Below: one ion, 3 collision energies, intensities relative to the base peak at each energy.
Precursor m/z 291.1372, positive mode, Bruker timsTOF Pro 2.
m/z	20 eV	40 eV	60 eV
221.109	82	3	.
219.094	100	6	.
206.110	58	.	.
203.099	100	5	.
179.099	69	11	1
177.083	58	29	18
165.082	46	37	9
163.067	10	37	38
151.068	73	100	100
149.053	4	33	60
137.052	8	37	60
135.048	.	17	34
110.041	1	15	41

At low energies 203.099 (C12H12FN2+) dominates the spectrum; 151.068 (C8H8FN2+) does so at high energies.
Fragmented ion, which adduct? [M+H]+
Product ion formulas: 221.109 C12H14FN2O+; 219.094 C12H12FN2O+; 203.099 C12H12FN2+; 179.099 C10H12FN2+; 177.083 C10H10FN2+; 165.082 C9H10FN2+; 163.067 C9H8FN2+; 151.068 C8H8FN2+
Formula: C13H15FN6O
Please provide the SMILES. CN1CCCN(C(=O)Cn2cnnn2)c2ccc(F)cc21
